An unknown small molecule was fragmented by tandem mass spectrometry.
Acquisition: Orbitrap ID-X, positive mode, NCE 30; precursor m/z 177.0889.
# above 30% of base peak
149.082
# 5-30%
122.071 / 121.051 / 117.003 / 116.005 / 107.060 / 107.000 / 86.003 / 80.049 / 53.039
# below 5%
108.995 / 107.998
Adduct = [M+H]+
Neutral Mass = 176.0810
Formula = C7H8N6
Class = Organoheterocyclic compounds > Azoles > Tetrazoles
Groups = pyrazole
Smiles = C1Cc2[nH]nc(-c3nn[nH]n3)c2C1
